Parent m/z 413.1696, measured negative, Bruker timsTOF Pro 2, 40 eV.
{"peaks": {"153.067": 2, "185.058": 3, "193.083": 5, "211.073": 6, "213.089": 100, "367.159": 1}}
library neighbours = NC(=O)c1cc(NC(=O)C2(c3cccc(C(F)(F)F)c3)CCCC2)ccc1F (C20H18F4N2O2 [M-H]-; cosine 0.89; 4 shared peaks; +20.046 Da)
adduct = [M+HCOO]-
candidate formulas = C19H23F3N2O2 (+0.6 ppm), C9H21F5N8O2 (+1.7 ppm), C14H26F2N4O3S (+5.5 ppm); 67 CHNOPSFCl formulas within 10 ppm
formula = C19H23F3N2O2
fragments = 213.089 C12H12F3-; 193.083 C12H11F2-; 185.058 C10H8F3-
smiles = C1(C(=O)NCCNC(=O)C2(c3cccc(C(F)(F)F)c3)CCCC2)CC1
